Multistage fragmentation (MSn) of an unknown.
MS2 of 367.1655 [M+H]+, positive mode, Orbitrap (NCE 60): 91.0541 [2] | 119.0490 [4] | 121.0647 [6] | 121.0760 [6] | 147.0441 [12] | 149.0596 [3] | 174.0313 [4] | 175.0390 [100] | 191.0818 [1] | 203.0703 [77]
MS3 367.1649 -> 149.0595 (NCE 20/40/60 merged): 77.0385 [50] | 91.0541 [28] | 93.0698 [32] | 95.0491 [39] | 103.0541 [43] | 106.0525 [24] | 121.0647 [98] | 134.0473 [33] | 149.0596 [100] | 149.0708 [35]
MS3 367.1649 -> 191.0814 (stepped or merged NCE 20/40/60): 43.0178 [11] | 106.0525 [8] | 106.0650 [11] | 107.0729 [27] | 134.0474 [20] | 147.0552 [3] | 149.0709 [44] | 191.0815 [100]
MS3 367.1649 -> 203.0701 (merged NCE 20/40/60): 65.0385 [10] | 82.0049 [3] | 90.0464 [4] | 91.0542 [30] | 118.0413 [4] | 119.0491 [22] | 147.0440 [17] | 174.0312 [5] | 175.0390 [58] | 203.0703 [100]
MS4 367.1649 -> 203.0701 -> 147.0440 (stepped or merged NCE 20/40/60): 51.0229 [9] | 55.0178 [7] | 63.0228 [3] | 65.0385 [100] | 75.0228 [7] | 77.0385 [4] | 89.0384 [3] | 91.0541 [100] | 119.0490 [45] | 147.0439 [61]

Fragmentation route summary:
C21H23N2O4+ -(C12H14N2O2)-> C9H9O2+
C21H23N2O4+ -(C11H12O2)-> C10H11N2O2+
C21H23N2O4+ -(C9H12N2O)-> C12H11O3+ -(C3H4O)-> C9H7O2+
Formula	C21H22N2O4
Smiles	CCOc1ccc2oc(C)c(C(=O)Nc3ccc(N(C)C(C)=O)cc3)c2c1
Name	5-ETHOXY-2-METHYL-N-[4-(N-METHYLACETAMIDO)PHENYL]-1-BENZOFURAN-3-CARBOXAMIDE
